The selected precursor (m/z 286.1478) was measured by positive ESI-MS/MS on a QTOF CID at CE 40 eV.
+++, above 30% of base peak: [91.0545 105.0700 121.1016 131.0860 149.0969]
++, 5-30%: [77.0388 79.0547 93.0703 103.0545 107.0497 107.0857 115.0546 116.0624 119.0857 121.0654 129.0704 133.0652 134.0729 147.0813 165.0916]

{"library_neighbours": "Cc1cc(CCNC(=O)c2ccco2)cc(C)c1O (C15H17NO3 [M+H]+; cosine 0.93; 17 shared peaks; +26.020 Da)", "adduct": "[M+H]+", "formula": "C14H23NO3S", "precursor_ion": "C14H24NO3S+", "diagnostic_ions": "91.0545 = benzyl/tropylium, 77.0388 = phenyl", "smiles": "CCOc1cc(C)c(S(=O)(=O)N(C)C)cc1C(C)C"}
